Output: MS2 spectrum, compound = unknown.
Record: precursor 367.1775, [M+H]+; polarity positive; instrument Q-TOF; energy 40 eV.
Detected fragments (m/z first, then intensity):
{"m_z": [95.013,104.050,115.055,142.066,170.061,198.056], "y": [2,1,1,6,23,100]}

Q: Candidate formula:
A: C20H22N4O3
Q: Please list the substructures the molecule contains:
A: amide, urea, benzene ring, pyridine, piperidine
Q: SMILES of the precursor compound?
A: O=C(c1ccc(Oc2ccccc2)nc1)N1CCC(N2CCNC2=O)CC1
